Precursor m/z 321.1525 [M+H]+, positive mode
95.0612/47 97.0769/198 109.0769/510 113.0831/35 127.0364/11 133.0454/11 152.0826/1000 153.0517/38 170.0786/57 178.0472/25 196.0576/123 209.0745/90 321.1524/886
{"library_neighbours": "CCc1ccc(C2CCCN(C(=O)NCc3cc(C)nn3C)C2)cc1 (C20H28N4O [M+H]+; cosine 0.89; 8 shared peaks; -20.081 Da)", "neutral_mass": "320.1449", "candidate_formulas": "C16H18F2N4O (+1.1 ppm), C15H25FO4S (-1.7 ppm), C10H20N6O6 (+2.5 ppm), C11H24F3N2O3P (-7.6 ppm); 38 CHNOPSFCl formulas within 10 ppm", "formula": "C16H18F2N4O", "fragments": "196.0576 C10H8F2NO+; 152.0826 C7H10N3O+; 97.0769 C5H9N2+", "groups": "urea; benzene ring; pyrazole; aryl fluoride", "smiles": "Cc1cc(CNC(=O)N2CCc3c(F)ccc(F)c3C2)n(C)n1", "instrument": "Bruker timsTOF Pro 2", "collision_energy": "20/40/60 eV combined", "ccs": "177.1"}
